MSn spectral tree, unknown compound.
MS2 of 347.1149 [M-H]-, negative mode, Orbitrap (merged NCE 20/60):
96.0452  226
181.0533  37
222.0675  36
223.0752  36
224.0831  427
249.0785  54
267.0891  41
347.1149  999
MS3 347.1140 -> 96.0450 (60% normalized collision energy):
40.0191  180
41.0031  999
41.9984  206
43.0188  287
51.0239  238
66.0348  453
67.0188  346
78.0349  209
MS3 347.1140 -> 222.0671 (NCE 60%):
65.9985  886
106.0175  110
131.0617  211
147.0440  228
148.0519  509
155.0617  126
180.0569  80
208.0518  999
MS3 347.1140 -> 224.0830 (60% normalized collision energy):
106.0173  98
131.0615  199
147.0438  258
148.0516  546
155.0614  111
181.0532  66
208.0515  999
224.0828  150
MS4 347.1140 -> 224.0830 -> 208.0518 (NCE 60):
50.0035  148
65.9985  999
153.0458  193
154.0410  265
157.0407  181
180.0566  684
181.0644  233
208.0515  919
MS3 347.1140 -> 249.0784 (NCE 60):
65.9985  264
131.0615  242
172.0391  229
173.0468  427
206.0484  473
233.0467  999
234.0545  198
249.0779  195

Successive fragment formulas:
C19H15N4O3- -(C14H9N3O2)-> C5H6NO-
C19H15N4O3- -(C6H7NO2)-> C13H8N3O-
C19H15N4O3- -(C6H5NO2)-> C13H10N3O- -(CH4)-> C12H6N3O-
C19H15N4O3- -(C5H6O2)-> C14H9N4O-
1. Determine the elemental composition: C19H16N4O3
2. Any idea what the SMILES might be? Cc1nn(-c2ccccc2)c2[nH]cc(C(=O)NCc3ccco3)c(=O)c12
